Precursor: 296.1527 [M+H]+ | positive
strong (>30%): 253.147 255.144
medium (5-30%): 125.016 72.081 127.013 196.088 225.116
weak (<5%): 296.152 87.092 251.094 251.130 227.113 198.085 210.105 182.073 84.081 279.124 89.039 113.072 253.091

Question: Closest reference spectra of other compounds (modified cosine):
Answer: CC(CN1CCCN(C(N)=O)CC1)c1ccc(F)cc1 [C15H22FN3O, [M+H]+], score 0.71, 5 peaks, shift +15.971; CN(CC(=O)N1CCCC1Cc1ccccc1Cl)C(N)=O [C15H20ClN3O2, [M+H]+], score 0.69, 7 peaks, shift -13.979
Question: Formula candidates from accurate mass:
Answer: C15H22ClN3O (+1.0 ppm), C14H22N3O2P (+1.6 ppm), C13H18FN5O2 (+3.3 ppm), C13H26FNOS2 (+4.9 ppm), C10H22FN5O2S (-8.1 ppm); 21 CHNOPSFCl formulas within 10 ppm
Question: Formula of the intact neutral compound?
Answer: C15H22ClN3O
Question: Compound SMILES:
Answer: NC(=O)N1CCCN(CCCc2ccc(Cl)cc2)CC1
Question: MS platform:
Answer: Bruker timsTOF Pro 2
Question: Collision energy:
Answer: stepped 20/40/60 eV
Question: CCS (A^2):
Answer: 163.3
